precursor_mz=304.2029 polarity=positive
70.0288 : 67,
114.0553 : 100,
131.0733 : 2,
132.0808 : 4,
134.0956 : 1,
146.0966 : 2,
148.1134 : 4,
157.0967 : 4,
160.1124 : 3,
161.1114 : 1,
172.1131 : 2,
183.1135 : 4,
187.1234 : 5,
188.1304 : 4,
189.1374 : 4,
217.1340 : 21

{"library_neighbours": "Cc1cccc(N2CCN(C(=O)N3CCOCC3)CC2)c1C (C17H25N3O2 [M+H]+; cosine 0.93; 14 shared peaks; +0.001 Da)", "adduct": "[M+H]+", "formula": "C17H25N3O2", "neutral_losses": "C4H9NO (morpholine) to 217.1340", "rdbe": "7", "smiles": "Cc1cccc(C)c1N1CCN(C(=O)N2CCOCC2)CC1", "instrument": "Bruker timsTOF Pro 2", "collision_energy": "40 eV", "ccs": "170.1"}
